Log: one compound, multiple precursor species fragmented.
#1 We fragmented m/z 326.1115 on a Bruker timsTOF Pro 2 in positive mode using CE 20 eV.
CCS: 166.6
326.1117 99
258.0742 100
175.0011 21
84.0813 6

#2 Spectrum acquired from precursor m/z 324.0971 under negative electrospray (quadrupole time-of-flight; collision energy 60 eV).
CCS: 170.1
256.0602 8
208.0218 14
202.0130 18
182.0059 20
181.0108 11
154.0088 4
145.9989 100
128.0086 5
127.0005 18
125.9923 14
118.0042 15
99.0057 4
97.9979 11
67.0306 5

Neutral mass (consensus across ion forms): 325.1042 from 326.1115 as [M+H]+, 325.1044 from 324.0971 as [M-H]-
Which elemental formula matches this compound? C15H14F3N3O2. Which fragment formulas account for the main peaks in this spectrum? from the [M+H]+ precursor, 258.0742 C12H11F3NO2+, 175.0011 C7H2F3O2+, 84.0813 C5H10N+. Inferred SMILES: c1(O)c(F)c(F)cc(C(=O)N2CCCC(n3cccn3)C2)c1F. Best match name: 2,3,6-trifluoro-5-[3-(1H-pyrazol-1-yl)piperidine-1-carbonyl]phenol.
